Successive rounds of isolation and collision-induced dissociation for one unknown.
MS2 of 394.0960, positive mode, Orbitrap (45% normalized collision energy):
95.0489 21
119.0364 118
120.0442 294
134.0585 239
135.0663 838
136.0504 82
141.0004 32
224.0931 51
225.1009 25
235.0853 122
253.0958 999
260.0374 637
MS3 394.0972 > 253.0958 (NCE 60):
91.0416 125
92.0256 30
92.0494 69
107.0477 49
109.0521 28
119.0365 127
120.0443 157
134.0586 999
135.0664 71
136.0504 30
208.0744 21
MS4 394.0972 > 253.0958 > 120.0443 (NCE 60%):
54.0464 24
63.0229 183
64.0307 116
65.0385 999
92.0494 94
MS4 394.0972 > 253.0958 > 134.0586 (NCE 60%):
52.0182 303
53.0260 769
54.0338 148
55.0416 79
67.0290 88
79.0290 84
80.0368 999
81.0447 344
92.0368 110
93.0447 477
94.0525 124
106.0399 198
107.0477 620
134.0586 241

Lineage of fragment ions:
C19H16N5O3S+ -(C6H5O2S)-> C13H11N5O+ -(C6H5N4)-> C7H6NO+
C19H16N5O3S+ -(C6H5O2S)-> C13H11N5O+ -(C7H5NO)-> C6H6N4+
Note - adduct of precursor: [M+H]+
What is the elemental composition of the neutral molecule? C19H15N5O3S
Which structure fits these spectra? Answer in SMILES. O=C(Nc1nc2ccncc2[nH]1)c1ccc(NS(=O)(=O)c2ccccc2)cc1
